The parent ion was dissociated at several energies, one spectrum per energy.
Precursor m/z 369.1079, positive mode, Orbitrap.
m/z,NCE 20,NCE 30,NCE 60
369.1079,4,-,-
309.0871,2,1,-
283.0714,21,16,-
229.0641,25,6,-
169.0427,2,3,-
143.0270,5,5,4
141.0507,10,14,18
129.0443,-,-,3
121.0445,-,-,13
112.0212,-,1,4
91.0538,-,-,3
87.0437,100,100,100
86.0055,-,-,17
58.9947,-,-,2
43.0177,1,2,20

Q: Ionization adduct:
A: [M+H]+
Q: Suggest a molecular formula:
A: C17H18F2N2O3S
Q: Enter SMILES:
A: N(C)(C(=O)c1cnc(C2(C)OCCO2)s1)C(C)c1cc(F)ccc1F
